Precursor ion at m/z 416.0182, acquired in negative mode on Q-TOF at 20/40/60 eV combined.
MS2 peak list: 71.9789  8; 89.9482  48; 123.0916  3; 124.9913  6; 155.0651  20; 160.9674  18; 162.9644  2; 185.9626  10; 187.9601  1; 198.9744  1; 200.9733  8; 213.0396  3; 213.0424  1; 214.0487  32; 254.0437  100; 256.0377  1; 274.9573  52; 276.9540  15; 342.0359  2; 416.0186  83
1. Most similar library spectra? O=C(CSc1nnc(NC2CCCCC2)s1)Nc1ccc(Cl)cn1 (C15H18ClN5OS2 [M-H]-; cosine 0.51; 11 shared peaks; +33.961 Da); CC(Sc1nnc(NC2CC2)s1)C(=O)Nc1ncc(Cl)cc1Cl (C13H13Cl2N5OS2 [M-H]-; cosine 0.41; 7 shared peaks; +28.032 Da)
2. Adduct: [M-H]-
3. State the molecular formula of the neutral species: C15H17Cl2N5OS2
4. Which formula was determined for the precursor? C15H16Cl2N5OS2-
5. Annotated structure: O=C(CSc1nnc(NC2CCCCC2)s1)Nc1ncc(Cl)cc1Cl
